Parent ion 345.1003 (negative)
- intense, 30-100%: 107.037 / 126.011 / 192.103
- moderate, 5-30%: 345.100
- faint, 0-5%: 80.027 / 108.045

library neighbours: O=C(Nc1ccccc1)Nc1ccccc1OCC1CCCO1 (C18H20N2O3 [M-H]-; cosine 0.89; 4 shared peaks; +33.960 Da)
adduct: [M-H]-
candidate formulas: C12H14N10OS (+0.9 ppm), C13H19ClF4N2O2 (+1.3 ppm), C18H19ClN2O3 (-2.4 ppm); 45 CHNOPSFCl formulas within 5 ppm
formula: C18H19ClN2O3
fragments: 192.103 C11H14NO2-, 126.011 C6H5ClN-
name: N-(4-chlorophenyl)-N'-[3-(tetrahydro-2-furanylmethoxy)phenyl]urea
smiles: c1(NC(=O)Nc2cccc(OCC3CCCO3)c2)ccc(Cl)cc1
instrument: Orbitrap ID-X, MSn scans merged into one pseudo-MS2
collision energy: NCE 15/20/30/40/60 merged
